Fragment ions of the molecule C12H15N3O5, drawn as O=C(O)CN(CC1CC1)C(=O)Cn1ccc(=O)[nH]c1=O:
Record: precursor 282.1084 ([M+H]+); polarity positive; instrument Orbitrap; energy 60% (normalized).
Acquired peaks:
82.028 100 C4H4NO+
55.054 53 C4H7+
55.018 11
125.034 10 C5H5N2O2+
42.034 2 C2H4N+
153.029 2 C6H5N2O3+
53.038 2 C4H5+
